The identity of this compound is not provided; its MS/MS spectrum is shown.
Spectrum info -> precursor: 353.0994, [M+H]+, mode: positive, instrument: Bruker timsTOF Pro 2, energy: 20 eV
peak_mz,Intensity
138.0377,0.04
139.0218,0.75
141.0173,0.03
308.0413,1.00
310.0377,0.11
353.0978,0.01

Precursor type [M+H]+; M(neutral) = 353.0994 - 1.0073 = 352.0921 Da.
formula_candidates=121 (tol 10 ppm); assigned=C16H20N2O3S2; error=+1.7 ppm; rdbe=8
Major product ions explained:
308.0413 C14H14NO3S2+, loss of dimethylamine or ethylamine (C2H7N)
139.0218 C7H7OS+, loss of C9H14N2O2S
138.0377 C7H8NS+, loss of C9H13NO3S
Interpreted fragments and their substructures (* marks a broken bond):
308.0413 *S(=O)(=O)c1ccccc1CNC(=O)c1cc(C)c(C)s1
139.0218 *C(=O)c1cc(C)c(C)s1
Our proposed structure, c1(C)sc(C(=O)NCc2ccccc2S(=O)(=O)N(C)C)cc1C, matches the formula C16H20N2O3S2.
